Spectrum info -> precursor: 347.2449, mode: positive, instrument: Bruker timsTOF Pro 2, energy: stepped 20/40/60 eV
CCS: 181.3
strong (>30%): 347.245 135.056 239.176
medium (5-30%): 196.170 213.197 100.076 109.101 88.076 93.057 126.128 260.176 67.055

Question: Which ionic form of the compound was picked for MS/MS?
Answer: [M+H]+
Question: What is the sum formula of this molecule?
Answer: C19H30N4O2
Question: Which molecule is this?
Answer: 1-({1-[(morpholin-4-yl)methyl]cyclohexyl}methyl)-3-[(pyridin-4-yl)methyl]urea
Question: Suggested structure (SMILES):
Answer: O=C(NCc1ccncc1)NCC1(CN2CCOCC2)CCCCC1
